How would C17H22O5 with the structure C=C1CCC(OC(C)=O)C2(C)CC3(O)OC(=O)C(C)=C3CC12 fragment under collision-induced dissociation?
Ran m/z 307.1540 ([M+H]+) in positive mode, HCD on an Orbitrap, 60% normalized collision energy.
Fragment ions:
131.085 = 100; 105.070 = 62; 91.054 = 59; 145.101 = 57; 117.069 = 43; 143.085 = 38; 129.070 = 36; 43.018 = 34; 159.080 = 34; 79.054 = 30; 128.062 = 29; 119.085 = 28
